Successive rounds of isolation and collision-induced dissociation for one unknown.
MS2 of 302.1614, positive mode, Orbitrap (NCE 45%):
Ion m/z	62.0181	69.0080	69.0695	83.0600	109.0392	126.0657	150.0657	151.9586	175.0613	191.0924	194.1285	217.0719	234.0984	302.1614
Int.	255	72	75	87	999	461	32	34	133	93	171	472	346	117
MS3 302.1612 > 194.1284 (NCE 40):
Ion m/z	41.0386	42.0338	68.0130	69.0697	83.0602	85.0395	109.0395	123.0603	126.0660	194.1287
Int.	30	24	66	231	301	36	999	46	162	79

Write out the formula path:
C15H20N5O2+ -(C5H4N2O)-> C10H16N3O+
Ion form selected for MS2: [M+H]+. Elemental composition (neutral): C15H19N5O2. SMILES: Cc1cc(=O)nc(-n2ncc(C(=O)NC3CCCC3)c2C)[nH]1.
